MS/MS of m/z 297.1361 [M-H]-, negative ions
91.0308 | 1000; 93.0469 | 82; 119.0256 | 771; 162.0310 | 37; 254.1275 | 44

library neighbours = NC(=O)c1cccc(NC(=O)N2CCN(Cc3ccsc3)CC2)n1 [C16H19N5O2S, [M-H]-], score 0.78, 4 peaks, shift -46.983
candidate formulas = C16H18N4O2 (+1.3 ppm), C10H24Cl2N6 (-1.9 ppm), C12H26O6S (-5.5 ppm), C11H18F4N4O (+5.7 ppm); 28 CHNOPSFCl formulas within 10 ppm
formula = C16H18N4O2
fragments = 254.1275 C15H16N3O-; 162.0310 C7H4N3O2-; 119.0256 C6H3N2O-; 93.0469 C5H5N2-; 91.0308 C5H3N2-
neutral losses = CHNO (isocyanic acid) to 254.1275
smiles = Cc1ccc(CN(C)C(=O)Nc2cccc(C(N)=O)n2)cc1
instrument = Bruker timsTOF Pro 2
collision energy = 40 eV
ccs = 178.7
